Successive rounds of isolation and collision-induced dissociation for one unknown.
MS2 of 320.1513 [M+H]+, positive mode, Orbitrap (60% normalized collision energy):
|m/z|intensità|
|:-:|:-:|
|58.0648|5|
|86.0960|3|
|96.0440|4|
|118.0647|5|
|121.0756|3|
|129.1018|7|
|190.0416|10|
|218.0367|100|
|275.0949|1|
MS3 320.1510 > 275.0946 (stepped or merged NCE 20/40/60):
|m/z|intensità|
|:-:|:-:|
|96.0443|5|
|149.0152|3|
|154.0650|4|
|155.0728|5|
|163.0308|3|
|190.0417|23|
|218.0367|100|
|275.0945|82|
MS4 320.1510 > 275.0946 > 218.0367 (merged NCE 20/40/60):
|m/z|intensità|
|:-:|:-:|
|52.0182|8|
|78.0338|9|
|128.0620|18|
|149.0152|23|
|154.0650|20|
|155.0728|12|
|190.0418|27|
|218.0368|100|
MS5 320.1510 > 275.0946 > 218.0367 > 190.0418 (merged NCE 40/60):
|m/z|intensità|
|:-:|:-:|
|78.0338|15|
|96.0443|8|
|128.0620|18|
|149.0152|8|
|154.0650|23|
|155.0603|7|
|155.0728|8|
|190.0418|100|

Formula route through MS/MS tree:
C17H23ClN3O+ -(C2H7N)-> C15H16ClN2O+ -(C3H7N)-> C12H9ClNO+ -(CO)-> C11H9ClN+
Deduce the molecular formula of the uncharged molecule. C17H22ClN3O. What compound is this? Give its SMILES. CN(C)CCCNC(=O)c1cc(-c2ccc(Cl)cc2)cn1C.
